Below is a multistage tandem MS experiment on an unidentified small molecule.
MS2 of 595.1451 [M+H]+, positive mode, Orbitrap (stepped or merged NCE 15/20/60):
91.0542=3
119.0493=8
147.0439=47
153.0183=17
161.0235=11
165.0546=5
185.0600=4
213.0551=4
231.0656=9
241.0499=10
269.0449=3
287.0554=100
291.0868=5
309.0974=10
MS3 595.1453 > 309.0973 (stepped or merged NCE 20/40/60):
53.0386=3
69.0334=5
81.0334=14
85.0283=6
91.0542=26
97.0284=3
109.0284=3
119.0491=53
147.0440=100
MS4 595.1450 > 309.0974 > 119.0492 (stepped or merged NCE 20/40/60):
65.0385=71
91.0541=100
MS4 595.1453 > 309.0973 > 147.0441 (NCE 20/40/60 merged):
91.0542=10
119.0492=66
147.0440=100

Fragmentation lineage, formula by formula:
C30H27O13+ -(C15H10O6)-> C15H17O7+ -(C7H10O6)-> C8H7O+
C30H27O13+ -(C15H10O6)-> C15H17O7+ -(C6H10O5)-> C9H7O2+
formula	C30H26O13
class	Flavonoid glycosides
smiles	O=C(C=Cc1ccc(O)cc1)OCC1OC(Oc2ccc3c(=O)cc(-c4ccc(O)c(O)c4)oc3c2O)C(O)C(O)C1O
